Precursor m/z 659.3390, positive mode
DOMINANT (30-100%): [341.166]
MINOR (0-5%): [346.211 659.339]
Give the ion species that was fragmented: [2M+Na]+. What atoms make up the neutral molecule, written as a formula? C15H24F2N2O3. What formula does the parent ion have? C30H48F4N4NaO6+. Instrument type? Bruker timsTOF Pro 2. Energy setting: 20 eV. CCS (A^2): 244.9.
